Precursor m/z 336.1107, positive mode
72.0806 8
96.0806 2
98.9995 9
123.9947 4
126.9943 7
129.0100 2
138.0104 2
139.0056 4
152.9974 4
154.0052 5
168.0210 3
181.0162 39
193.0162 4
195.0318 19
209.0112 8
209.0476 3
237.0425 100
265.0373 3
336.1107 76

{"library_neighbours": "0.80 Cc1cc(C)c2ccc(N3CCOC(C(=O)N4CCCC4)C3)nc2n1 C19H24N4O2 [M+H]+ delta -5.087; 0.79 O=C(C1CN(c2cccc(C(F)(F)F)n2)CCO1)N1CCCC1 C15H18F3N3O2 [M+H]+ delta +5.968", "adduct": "[M+H]+", "candidate_formulas": "C16H18ClN3O3 (-0.7 ppm), C9H17F4N5O2S (-1.4 ppm), C10H18F4N3O3P (+3.7 ppm); 32 CHNOPSFCl formulas within 5 ppm", "formula": "C16H18ClN3O3", "smiles": "O=C(C1CN(c2nc3cc(Cl)ccc3o2)CCO1)N1CCCC1", "instrument": "Orbitrap ID-X, MSn scans merged into one pseudo-MS2", "collision_energy": "stepped or merged NCE 20/40/45/60"}
